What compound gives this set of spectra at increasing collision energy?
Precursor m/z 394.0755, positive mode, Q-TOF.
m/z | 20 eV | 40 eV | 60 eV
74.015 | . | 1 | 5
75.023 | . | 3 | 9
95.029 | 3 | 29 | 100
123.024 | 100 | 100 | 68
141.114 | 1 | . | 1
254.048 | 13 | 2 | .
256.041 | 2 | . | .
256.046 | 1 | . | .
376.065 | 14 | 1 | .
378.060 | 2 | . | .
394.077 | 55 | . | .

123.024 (C7H4FO+) is most intense at low collision energy but is overtaken by 95.029 (C6H4F+) at high collision energy.
1. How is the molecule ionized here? [M+H]+
2. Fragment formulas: 376.065 C21H12ClFN3O+, 254.048 C14H9ClN3+, 123.024 C7H4FO+, 95.029 C6H4F+
3. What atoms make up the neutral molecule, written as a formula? C21H13ClFN3O2
4. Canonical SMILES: O=C(Nc1ccc(Cl)cc1-c1nc2ccccc2nc1O)c1ccccc1F
